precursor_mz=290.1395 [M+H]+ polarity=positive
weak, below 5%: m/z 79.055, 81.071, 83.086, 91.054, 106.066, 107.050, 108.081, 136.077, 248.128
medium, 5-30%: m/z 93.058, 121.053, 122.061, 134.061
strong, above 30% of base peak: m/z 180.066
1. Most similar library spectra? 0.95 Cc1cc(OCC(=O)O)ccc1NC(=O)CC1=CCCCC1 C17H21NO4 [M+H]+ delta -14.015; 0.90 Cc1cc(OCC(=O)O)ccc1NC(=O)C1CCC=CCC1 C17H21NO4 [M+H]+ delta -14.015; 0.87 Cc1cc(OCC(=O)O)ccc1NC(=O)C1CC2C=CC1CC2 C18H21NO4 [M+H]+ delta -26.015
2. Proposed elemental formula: C16H19NO4
3. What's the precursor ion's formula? C16H20NO4+
4. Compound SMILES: C(Oc1ccc(NC(=O)CC2C=CCC2)c(C)c1)C(=O)O
5. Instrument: Bruker timsTOF Pro 2
6. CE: 40 eV
7. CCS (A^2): 171.7
